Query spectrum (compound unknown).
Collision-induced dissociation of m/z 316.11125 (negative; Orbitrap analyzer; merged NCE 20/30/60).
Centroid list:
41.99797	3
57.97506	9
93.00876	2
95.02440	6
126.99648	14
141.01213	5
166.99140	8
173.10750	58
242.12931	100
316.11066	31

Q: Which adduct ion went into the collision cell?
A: [M-H]-
Q: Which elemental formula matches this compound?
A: C16H19N3O2S
Q: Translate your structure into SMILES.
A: CC(C)(C)c1ccc(NC(=O)CSc2nccc(=O)[nH]2)cc1
